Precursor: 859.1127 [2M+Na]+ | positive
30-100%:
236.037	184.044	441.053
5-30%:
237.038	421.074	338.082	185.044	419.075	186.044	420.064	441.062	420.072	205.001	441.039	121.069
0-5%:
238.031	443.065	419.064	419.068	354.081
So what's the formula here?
C17H17F3N2O3S2
Molecular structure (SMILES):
c1cc(C(=O)N(C)C(C)c2ccc(S(N)(=O)=O)cc2)ccc1SC(F)(F)F
MS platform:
Bruker timsTOF Pro 2
Collision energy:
60 eV
CCS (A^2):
263.2
